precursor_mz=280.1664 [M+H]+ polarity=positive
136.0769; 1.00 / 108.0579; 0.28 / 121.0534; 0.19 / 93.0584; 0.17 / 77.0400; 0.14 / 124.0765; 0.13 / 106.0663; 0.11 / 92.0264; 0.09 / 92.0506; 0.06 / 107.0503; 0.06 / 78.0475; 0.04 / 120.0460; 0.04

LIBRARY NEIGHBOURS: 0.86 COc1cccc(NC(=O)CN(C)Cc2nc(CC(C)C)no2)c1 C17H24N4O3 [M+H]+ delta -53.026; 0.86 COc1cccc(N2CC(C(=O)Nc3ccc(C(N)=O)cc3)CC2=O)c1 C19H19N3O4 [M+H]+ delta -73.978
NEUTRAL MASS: 279.1583
CANDIDATE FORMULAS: C14H21N3O3 (+3.0 ppm), C13H26ClNO3 (-3.6 ppm), C14H21F4N (-6.8 ppm), C9H19F2N7O (-10.0 ppm); 12 CHNOPSFCl formulas within 10 ppm
FORMULA: C14H21N3O3
SMILES: COc1cccc(NC(=O)CN(CC(N)=O)C(C)C)c1
INSTRUMENT: Bruker timsTOF Pro 2
COLLISION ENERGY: 60 eV
CCS: 168.7
